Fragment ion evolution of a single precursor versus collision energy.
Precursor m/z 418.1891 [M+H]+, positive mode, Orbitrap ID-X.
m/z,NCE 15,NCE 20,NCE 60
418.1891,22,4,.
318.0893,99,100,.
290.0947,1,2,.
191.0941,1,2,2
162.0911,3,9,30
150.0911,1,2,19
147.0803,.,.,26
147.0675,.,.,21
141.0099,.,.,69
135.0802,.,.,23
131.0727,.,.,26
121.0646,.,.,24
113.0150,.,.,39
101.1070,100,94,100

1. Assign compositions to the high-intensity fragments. 318.0893 C17H17ClNO3+, 162.0911 C10H12NO+, 150.0911 C9H12NO+, 147.0803 C10H11O+, 141.0099 C7H6ClO+, 135.0802 C9H11O+, 131.0727 C9H9N+, 121.0646 C8H9O+
2. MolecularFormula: C22H28ClN3O3
3. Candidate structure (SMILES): COc1ccc(C(CNC(=O)COc2ccc(Cl)cc2)N2CCN(C)CC2)cc1
